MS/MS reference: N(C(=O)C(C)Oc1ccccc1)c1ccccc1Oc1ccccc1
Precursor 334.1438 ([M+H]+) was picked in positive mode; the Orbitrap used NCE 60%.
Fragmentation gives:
abundant (> 30 %): 121.0643 93.0694 95.0487
less abundant (5–30 %): 119.0724 91.0538 93.0568
